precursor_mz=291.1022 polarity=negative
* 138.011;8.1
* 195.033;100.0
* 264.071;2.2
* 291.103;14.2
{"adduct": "[M-H]-", "candidate_formulas": "C14H17ClN4O (+1.3 ppm), C12H16N6OS (-3.9 ppm), C10H21N4O2PS (-9.6 ppm); 39 CHNOPSFCl formulas within 10 ppm", "formula": "C14H17ClN4O", "rdbe": "8", "smiles": "CCn1nccc1CNc1cc(C(=O)NC)ccc1Cl", "instrument": "Bruker timsTOF Pro 2", "collision_energy": "20 eV", "ccs": "169.8"}
